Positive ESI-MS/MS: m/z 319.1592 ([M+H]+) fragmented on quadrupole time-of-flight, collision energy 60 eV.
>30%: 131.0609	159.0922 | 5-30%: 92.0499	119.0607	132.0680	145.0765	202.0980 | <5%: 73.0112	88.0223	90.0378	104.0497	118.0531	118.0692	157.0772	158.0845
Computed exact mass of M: 318.1514
Which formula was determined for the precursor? C16H23N4OS+
For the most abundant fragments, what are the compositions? 159.0922 C10H11N2+; 145.0765 C9H9N2+; 132.0680 C8H8N2+; 131.0609 C8H7N2+; 92.0499 C6H6N+
Best-fit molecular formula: C16H22N4OS
How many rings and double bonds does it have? 8
Substructures: urea; thioether; benzene ring; imidazole
Structure, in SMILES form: O=C(NCCCc1nc2ccccc2[nH]1)N1CCCSCC1
